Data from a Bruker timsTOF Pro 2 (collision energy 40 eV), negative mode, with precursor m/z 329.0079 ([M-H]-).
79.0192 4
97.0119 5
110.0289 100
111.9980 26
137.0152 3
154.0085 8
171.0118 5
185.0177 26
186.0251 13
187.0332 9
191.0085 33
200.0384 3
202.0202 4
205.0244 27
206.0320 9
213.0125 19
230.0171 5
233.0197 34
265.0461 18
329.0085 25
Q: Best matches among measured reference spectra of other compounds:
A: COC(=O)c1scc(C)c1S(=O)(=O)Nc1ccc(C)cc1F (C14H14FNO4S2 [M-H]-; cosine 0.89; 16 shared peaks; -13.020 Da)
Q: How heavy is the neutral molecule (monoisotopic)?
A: 330.0144
Q: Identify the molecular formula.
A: C12H11FN2O4S2
Q: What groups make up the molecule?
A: ester, methoxy, sulfonamide, pyridine, thiophene, aryl fluoride
Q: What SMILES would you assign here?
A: O=S(=O)(Nc1ccncc1F)c1c(C)csc1C(=O)OC
Q: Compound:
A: methyl 3-[(3-fluoropyridin-4-yl)sulfamoyl]-4-methylthiophene-2-carboxylate
